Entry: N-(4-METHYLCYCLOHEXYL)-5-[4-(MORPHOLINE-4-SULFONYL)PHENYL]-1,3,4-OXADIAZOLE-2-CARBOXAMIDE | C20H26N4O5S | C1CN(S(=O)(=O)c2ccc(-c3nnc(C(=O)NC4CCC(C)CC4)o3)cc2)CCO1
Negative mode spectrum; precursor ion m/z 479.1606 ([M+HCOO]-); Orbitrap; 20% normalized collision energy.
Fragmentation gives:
# tall
294.0555 [C12H12N3O4S-]
# medium
44.9976 41.9980 [CNO-] 433.1564 [C20H25N4O5S-]
